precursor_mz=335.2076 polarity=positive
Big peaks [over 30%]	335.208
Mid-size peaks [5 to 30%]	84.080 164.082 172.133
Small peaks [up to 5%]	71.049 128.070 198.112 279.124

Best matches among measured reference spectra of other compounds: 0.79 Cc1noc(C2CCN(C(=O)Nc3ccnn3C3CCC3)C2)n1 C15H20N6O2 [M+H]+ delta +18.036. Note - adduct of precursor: [M+H]+. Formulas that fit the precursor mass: C15H28F2N4S (+0.1 ppm), C17H26N4O3 (-0.5 ppm), C17H34O2S2 (+0.9 ppm); 11 CHNOPSFCl formulas within 5 ppm. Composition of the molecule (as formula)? C17H26N4O3. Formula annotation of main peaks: 172.133 C9H18NO2+; 164.082 C8H10N3O+; 84.080 C5H10N+. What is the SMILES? O=C(Nc1cc2n(n1)CCCC2)N1CCC(OC2CCOC2)CC1. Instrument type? Orbitrap ID-X. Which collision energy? 20% (normalized).
